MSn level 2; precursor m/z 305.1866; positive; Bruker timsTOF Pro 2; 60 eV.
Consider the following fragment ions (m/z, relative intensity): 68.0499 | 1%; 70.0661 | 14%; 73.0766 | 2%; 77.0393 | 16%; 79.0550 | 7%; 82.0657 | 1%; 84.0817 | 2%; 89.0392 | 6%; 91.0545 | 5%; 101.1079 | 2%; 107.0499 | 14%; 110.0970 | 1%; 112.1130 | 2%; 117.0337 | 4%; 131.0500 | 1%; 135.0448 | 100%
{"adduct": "[M+H]+", "formula": "C17H24N2O3", "smiles": "CC(C)N1CCC(N(C)C(=O)Cc2cccc(C(=O)O)c2)C1"}
